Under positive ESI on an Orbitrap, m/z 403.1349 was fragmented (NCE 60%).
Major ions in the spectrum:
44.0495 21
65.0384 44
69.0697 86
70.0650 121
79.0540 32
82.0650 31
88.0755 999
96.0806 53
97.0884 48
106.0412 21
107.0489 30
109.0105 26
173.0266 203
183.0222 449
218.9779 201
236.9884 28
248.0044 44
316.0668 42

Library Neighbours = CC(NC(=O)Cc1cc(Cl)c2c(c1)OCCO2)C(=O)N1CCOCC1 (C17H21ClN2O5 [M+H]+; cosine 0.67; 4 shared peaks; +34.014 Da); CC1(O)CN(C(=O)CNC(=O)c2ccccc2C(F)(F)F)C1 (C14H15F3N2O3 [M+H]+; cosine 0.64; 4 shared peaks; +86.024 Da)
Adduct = [M+H]+
Formula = C17H26N2O5S2
Precursor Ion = C17H27N2O5S2+
Fragments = 248.0044 C8H10NO4S2+, 218.9779 C7H7O4S2+, 97.0884 C6H11N+, 96.0806 C6H10N+, 88.0755 C4H10NO+, 70.0650 C4H8N+, 69.0697 C5H9+, 65.0384 C5H5+
Rdbe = 6
Groups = sulfone, tertiary amine, sulfonamide, benzene ring, piperidine, morpholine
Smiles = C1COCCN1C1(C)CCN(S(=O)(=O)c2cccc(S(C)(=O)=O)c2)CC1
